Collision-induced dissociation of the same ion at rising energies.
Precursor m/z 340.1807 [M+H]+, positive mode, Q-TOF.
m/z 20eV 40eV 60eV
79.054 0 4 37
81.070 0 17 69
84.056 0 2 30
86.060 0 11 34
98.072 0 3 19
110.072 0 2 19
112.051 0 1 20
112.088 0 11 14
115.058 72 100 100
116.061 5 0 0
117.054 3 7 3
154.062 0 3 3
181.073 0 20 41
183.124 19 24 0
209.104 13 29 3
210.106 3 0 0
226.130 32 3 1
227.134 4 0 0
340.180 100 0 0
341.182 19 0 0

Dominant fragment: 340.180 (C15H26N5O2S+) at low energy, 115.058 (C6H11S+) at high energy.
Formula	C15H25N5O2S
Smiles	CCn1cnnc1C1CN(C(=O)NCC2(C)CCCS2)CCO1
